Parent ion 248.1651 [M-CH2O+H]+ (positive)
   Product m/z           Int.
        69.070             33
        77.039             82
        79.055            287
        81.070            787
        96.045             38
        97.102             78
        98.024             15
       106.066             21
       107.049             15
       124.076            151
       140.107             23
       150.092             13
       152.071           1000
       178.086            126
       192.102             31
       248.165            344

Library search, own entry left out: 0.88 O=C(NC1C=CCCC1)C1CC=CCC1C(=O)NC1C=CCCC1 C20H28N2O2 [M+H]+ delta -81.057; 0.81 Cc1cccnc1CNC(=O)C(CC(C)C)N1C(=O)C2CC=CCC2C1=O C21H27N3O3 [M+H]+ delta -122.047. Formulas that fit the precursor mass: C9H23N7OS (-0.3 ppm), C13H24FNO4 (-2.0 ppm), C16H23NO3 (+2.1 ppm); 8 CHNOPSFCl formulas within 10 ppm. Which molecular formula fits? C16H23NO3. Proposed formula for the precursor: C15H22NO2+. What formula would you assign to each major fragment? 178.086 C10H12NO2+, 152.071 C8H10NO2+, 124.076 C7H10NO+, 81.070 C6H9+, 79.055 C6H7+. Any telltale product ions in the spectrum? 77.039 = phenyl. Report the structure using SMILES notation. CC1(C(=O)NC(CO)Cc2ccccc2)CCCOC1. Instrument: Bruker timsTOF Pro 2. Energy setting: stepped 20/40/60 eV. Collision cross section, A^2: 159.5.
